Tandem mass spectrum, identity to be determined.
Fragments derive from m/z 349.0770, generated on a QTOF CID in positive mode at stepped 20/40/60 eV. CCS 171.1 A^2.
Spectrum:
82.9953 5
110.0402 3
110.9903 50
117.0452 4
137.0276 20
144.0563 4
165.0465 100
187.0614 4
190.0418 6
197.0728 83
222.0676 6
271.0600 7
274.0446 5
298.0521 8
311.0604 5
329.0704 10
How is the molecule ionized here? [M+H]+
Monoisotopic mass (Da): 348.0692
Formula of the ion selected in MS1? C15H14FN4O3S+
For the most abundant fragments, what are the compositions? 329.0704 C15H13N4O3S+, 197.0728 C9H10FN2O2+, 165.0465 C8H6FN2O+
What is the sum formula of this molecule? C15H13FN4O3S
RDBE: 11
Groups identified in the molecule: methoxy; aniline nitrogen; carbamate; benzene ring; thiophene; aryl fluoride
Propose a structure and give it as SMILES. COC(=O)Nc1cc(NCc2noc(-c3ccsc3)n2)ccc1F
